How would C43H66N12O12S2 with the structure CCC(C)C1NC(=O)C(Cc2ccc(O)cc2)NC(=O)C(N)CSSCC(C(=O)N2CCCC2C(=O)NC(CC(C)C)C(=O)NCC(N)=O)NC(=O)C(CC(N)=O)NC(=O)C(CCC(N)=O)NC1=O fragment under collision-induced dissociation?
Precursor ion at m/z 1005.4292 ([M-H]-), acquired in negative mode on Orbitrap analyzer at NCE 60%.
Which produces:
186.1237   100
265.1658   90
222.1236   89
99.0195   51 C3H3N2O2-
151.0873   51 C8H11N2O-
119.0494   50
